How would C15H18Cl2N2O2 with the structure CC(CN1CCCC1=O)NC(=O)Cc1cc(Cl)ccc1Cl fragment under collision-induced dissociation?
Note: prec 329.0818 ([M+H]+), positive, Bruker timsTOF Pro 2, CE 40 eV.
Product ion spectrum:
> 30 %	126.0918
5–30 %	125.1078 158.9770
≤ 5 %	69.0335 98.0966 244.0296
